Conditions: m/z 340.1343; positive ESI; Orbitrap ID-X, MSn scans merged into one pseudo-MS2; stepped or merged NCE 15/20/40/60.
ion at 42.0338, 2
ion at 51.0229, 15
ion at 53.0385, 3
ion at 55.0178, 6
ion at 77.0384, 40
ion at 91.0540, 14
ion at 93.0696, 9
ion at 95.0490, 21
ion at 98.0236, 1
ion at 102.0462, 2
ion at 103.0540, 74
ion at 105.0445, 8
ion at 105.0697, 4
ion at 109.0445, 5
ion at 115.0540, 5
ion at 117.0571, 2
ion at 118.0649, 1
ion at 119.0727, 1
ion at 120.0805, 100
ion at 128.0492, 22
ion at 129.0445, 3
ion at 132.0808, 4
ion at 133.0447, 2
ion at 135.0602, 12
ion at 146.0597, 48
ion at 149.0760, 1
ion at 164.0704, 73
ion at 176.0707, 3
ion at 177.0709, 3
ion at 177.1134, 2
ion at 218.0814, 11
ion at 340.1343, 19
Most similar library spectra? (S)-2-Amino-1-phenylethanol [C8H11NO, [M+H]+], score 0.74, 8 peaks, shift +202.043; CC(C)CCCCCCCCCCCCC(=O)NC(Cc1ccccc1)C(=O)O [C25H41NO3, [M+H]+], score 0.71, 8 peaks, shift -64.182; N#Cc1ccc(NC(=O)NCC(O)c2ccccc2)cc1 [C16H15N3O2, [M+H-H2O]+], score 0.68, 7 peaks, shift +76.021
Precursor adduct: [M+H-H2O]+
Formula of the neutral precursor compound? C20H20FNO4
What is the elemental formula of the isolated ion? C20H19FNO3+
Note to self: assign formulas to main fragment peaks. 164.0704 C9H10NO2+; 120.0805 C8H10N+; 103.0540 C8H7+
Anything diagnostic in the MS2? 91.0540 = benzyl/tropylium, 77.0384 = phenyl
Suggested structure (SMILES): O=C(CCCC(O)c1ccc(F)cc1)N1C(=O)OCC1c1ccccc1
